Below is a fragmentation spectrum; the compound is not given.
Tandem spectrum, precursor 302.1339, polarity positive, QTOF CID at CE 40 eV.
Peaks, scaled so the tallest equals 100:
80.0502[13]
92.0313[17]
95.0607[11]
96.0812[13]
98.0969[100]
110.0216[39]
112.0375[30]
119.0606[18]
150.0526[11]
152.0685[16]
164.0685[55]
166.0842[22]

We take [M+H]+, so the intact neutral weighs 302.1339 - 1.0073 = 301.1266 Da.
Accurate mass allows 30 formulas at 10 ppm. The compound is C11H14F3N7 (+1.1 ppm, 7 rings plus double bonds).
Fragment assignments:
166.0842 C7H11F3N+, loss of C4H4N6
164.0685 C7H9F3N+, loss of C4H6N6
152.0685 C6H9F3N+, loss of C5H6N6
112.0375 C3H5F3N+, loss of C8H10N6
110.0216 C3H3F3N+, loss of C8H12N6
98.0969 C6H12N+, loss of C5H3F3N6
92.0313 C3H4F2N+, loss of C8H11FN6
Interpreted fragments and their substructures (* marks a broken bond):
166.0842 *CC1CCN(CC(F)(F)F)C1
164.0685 *CC1CCN(CC(F)(F)F)C1
152.0685 *C1CCN(CC(F)(F)F)C1
98.0969 *CC1CCN(C*)C1
Output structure FC(F)(F)CN1CCC(CNc2ccc3nnnn3n2)C1, formula C11H14F3N7.
The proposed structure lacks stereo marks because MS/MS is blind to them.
